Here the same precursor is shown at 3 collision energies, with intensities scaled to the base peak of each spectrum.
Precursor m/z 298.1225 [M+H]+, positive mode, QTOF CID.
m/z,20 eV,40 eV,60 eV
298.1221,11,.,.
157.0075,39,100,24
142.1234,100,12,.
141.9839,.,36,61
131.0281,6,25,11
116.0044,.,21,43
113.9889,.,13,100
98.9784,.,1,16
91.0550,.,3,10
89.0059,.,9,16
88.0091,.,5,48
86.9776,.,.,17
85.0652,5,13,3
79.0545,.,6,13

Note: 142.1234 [C8H16NO+] is the top peak at low CE, replaced by 113.9889 [C3H2N2OS+] once the energy is high.
Question: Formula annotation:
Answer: C13H19N3O3S
Question: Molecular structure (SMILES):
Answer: COc1cnc(NC(=O)NC2(C3CCCCO3)CC2)s1
Question: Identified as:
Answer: 1-(5-methoxy-1,3-thiazol-2-yl)-3-[1-(oxan-2-yl)cyclopropyl]urea
